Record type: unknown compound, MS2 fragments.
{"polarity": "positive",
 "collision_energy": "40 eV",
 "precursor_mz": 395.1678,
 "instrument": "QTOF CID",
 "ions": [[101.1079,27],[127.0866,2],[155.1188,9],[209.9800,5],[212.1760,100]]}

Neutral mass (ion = [M+H]+): 395.1678 - 1.0073 = 394.1605 Da.
Mass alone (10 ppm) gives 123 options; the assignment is C17H26N6OS2, error -1.1 ppm, RDBE 8.
Main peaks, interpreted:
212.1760 C11H22N3O+, loss of C6H5N3S2
209.9800 C7H4N3OS2+, loss of C10H23N3
155.1188 C8H15N2O+, loss of C9H12N4S2
101.1079 C5H13N2+, loss of C12H14N4OS2
Substructure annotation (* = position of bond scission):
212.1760 *C(=O)NCC(C(C)C)N1CCN(C)CC1
209.9800 *C(=O)Nc1nnc(-c2ccsc2)s1
101.1079 *N1CCN(C)CC1
Match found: C17H26N6OS2 / CC(C)C(CNC(=O)Nc1nnc(-c2ccsc2)s1)N1CCN(C)CC1
